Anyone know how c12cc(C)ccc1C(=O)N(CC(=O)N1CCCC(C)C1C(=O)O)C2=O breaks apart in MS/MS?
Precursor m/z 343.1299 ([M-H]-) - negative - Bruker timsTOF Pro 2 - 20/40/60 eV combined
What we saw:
strong (>30%): 142.087 [C7H12NO2-] 173.048 [C10H7NO2-] 281.129 [C17H17N2O2-] 299.140 [C17H19N2O3-] 343.129 [C18H19N2O5-]
medium (5-30%): 160.040 [C9H6NO2-] 181.098 [C9H13N2O2-] 200.035 [C11H6NO3-] 255.150 [C16H19N2O-]
weak (<5%): 116.051 [C8H6N-] 158.062 [C10H8NO-]
